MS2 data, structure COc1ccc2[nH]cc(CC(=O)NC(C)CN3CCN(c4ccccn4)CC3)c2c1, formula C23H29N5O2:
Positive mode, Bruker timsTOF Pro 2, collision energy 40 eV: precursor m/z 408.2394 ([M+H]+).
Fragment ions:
strong (>30%): 160.077 [C10H10NO+] 245.129 [C14H17N2O2+]
medium (5-30%): 121.077 [C7H9N2+] 147.093 [C9H11N2+] 161.084
weak (<5%): 86.061 [C4H8NO+] 164.119 [C9H14N3+] 187.088 [C11H11N2O+] 188.073 [C11H10NO2+] 204.150 [C12H18N3+]
CCS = 201.3
